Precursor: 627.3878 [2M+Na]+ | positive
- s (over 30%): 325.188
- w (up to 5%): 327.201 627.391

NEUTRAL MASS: 302.1994
FORMULA: C18H26N2O2
INSTRUMENT: Bruker timsTOF Pro 2
COLLISION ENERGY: 20 eV
CCS: 261.1
